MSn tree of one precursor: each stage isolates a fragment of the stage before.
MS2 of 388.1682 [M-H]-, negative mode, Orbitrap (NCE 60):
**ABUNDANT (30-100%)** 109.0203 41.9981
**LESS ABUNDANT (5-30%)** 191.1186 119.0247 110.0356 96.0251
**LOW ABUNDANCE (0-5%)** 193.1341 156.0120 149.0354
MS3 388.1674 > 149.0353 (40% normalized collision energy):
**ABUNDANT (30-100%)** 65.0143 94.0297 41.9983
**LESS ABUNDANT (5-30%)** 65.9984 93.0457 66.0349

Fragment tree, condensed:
C17H24F2N3O5- -(C10H19F2NO3)-> C7H5N2O2-
{"formula": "C17H25F2N3O5", "smiles": "CCCC(CCC)C(=O)Nc1ccn(C2OC(CO)C(O)C2(F)F)c(=O)n1"}
